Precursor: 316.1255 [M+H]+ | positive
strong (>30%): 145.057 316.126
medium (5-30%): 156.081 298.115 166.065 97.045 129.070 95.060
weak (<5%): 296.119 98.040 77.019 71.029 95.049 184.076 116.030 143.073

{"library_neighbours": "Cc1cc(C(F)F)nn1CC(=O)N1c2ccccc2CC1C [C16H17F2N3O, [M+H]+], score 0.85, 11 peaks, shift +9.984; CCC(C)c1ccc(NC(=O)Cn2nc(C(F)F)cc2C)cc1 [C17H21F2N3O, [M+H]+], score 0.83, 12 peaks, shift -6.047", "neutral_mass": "315.1183", "formula": "C17H15F2N3O", "smiles": "C(F)(F)c1cc(C)n(CC(=O)Nc2cccc3ccccc23)n1", "instrument": "Orbitrap ID-X", "collision_energy": "stepped or merged NCE 20/30/60"}
